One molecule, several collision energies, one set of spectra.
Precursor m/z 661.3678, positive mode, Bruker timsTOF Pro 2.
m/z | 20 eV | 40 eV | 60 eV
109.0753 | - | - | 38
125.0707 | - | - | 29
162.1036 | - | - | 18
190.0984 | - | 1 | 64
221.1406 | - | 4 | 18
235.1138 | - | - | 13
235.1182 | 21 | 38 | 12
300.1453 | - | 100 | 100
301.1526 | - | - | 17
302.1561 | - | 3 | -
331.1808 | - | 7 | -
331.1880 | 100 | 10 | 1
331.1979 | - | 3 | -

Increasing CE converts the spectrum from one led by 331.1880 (C16H23N6O2+) to one led by 300.1453 (C15H18N5O2+).
{"adduct": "[2M+H]+", "fragments": "331.1880 C16H23N6O2+; 300.1453 C15H18N5O2+; 235.1182 C11H15N4O2+; 190.0984 C10H12N3O+; 162.1036 C9H12N3+", "formula": "C16H22N6O2", "smiles": "Cc1c(C2C(NCc3nc(C4CC4)no3)CC(=O)N2C)cnn1C"}
